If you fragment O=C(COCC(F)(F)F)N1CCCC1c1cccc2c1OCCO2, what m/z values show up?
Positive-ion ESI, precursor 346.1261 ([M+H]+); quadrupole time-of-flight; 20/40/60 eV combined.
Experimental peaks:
DOMINANT [over 30%]: 189.0915, 210.0740, 346.1266 | INTERMEDIATE [5 to 30%]: 70.0653, 113.0211, 115.0544, 117.0702, 118.0416, 145.0651, 149.0601, 174.0680, 182.0791
